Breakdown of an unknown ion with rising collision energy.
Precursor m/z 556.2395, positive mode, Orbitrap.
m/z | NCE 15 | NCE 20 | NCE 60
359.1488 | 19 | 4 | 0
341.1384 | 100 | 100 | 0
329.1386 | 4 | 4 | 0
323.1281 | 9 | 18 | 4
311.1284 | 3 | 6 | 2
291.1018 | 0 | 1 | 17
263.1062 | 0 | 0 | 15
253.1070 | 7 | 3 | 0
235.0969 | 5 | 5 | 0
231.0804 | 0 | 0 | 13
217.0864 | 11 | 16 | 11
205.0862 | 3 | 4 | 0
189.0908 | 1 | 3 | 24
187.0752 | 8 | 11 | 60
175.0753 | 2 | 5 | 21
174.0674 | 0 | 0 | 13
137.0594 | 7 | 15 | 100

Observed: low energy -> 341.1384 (C20H21O5+) base peak; high energy -> 137.0594 (C8H9O2+) base peak.
Q: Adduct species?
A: [M+NH4]+
Q: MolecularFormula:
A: C26H34O12
Q: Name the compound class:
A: Lignan glycosides
Q: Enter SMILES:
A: COc1cc2c(cc1O)C(c1ccc(OC3OC(CO)C(O)C(O)C3O)c(OC)c1)C(CO)C(O)(CO)C2
Q: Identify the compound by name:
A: (+)-Cycloolivil glucoside
